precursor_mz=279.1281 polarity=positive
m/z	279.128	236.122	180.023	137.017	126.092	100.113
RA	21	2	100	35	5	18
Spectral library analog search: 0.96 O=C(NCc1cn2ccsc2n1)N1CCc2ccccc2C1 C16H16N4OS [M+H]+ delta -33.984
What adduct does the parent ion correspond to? [M+H]+
What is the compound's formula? C13H18N4OS
Compound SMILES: O=C(NCc1cn2ccsc2n1)N1CCCCCC1
Instrument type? Bruker timsTOF Pro 2
Energy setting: 20 eV
CCS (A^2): 164.0
